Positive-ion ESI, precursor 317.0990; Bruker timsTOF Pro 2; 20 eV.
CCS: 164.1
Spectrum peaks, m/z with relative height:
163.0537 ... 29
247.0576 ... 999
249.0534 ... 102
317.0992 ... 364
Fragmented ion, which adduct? [M+H]+. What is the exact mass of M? 316.0915. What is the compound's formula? C13H20N2O3S2. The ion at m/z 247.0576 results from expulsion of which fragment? C4H6O. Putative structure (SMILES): CC(C)C(=O)N1CCCN(S(=O)(=O)c2cccs2)CC1.
